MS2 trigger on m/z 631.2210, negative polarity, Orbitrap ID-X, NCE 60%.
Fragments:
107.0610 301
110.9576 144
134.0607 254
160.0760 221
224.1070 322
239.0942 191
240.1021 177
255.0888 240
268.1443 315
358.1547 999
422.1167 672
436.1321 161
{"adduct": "[M+HCOO]-", "formula": "C32H34N4O5S", "groups": "amide; methoxy; aniline nitrogen; sulfonamide; benzene ring", "smiles": "O=C(NCCNc1cccc(NS(=O)(=O)c2cc(-c3cccc(C(=O)N(C)C)c3)ccc2OC)c1)c1cccc(C)c1", "name": "Orexin 2 Receptor Agonist"}
